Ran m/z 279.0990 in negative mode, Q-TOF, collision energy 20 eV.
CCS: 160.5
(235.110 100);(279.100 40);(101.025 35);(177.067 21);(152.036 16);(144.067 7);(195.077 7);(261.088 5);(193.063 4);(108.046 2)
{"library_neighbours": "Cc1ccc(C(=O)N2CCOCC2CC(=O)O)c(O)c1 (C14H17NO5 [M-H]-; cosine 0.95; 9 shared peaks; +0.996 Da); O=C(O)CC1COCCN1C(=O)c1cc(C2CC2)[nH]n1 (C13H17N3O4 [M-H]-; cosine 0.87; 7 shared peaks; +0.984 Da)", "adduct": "[M-H]-", "formula": "C13H16N2O5", "fragments": "235.110 C12H15N2O3-; 177.067 C9H9N2O2-; 101.025 C4H5O3-", "neutral_losses": "CO2 (carbon dioxide) to 235.110", "smiles": "Cc1ccc(C(=O)N2CCOCC2CC(=O)O)c(=O)[nH]1"}
